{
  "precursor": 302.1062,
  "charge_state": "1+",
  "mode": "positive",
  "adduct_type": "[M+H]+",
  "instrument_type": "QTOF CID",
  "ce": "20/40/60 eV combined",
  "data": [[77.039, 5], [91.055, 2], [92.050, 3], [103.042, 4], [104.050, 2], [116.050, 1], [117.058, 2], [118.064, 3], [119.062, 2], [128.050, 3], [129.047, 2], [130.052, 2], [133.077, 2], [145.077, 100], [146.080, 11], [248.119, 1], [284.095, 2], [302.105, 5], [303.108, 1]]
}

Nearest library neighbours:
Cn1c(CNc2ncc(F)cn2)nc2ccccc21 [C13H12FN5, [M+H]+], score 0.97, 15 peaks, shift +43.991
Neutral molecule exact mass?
301.0982
Candidate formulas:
C9H15F4N5S (+1.6 ppm), C10H20FNO6S (-2.0 ppm), C16H16ClN3O (+2.4 ppm), C9H10F3N9 (-7.3 ppm), C9H13ClFN9 (+7.6 ppm); 37 CHNOPSFCl formulas within 10 ppm
Formula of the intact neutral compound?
C16H16ClN3O
Elemental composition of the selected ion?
C16H17ClN3O+
Fragmentation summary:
145.077 C9H9N2+, 128.050 C9H6N+, 118.064 C8H8N+, 103.042 C7H5N+, 92.050 C6H6N+, 77.039 C6H5+
Anything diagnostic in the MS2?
77.039 = phenyl
Structure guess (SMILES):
Cn1c(CNc2cc(CO)ccc2Cl)nc2ccccc21
